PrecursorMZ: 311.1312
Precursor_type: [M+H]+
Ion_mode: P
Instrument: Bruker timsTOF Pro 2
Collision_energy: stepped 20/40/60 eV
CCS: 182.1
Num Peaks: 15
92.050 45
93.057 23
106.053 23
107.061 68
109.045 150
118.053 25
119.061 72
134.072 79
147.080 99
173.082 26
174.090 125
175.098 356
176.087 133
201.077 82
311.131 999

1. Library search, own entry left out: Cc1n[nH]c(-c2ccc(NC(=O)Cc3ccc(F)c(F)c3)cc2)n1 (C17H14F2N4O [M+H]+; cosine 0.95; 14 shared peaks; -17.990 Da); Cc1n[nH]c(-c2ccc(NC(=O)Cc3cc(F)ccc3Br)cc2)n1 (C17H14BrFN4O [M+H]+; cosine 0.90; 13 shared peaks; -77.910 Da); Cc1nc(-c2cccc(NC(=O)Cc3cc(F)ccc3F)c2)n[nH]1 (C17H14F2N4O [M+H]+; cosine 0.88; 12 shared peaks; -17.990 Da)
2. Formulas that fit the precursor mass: C17H15FN4O (+3.0 ppm), C17H23FS2 (+4.5 ppm), C18H24Cl2 (-5.1 ppm); 38 CHNOPSFCl formulas within 10 ppm
3. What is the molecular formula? C17H15FN4O
4. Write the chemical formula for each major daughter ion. 201.077 C10H9N4O+; 175.098 C9H11N4+; 109.045 C7H6F+; 92.050 C6H6N+
5. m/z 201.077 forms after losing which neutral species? C7H7F
6. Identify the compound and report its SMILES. Cc1n[nH]c(-c2ccc(NC(=O)Cc3cccc(F)c3)cc2)n1
